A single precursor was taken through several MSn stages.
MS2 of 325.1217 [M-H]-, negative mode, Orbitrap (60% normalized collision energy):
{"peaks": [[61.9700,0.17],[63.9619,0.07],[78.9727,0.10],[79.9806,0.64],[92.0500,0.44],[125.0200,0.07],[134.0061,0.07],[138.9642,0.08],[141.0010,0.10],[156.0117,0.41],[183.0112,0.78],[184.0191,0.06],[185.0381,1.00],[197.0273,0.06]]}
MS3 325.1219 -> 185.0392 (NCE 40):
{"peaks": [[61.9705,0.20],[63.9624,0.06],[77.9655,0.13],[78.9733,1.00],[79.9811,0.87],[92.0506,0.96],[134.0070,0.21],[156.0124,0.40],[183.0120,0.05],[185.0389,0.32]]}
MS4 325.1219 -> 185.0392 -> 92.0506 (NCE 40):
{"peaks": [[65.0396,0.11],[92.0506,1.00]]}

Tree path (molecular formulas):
C15H21N2O4S- -(C8H12O2)-> C7H9N2O2S- -(CH3NO2S)-> C6H6N-
- Candidate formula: C15H22N2O4S
- Structure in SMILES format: NS(=O)(=O)c1ccccc1CNC(=O)C(O)C1CCCCC1
